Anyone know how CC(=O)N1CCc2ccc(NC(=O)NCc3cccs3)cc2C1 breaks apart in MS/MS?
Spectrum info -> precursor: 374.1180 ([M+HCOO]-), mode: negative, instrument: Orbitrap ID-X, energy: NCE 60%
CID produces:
S [>30%] | 189.1023
M [5-30%] | 44.9977 118.0655 [C8H8N-]
W [<5%] | 147.0920
